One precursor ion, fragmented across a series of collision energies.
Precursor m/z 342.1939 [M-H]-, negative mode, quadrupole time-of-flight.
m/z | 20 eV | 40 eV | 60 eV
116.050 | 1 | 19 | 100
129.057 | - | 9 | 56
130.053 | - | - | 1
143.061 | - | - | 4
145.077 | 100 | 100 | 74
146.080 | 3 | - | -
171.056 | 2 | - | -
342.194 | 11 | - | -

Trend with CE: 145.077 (C9H9N2-) dominant early, 116.050 (C8H6N-) dominant late.
Q: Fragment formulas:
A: 145.077 C9H9N2-; 129.057 C9H7N-; 116.050 C8H6N-
Q: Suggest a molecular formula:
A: C18H25N5O2
Q: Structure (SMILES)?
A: c12ccccc1[nH]c(CNC(=O)NC1CCN(CC(=O)NC)CC1)c2
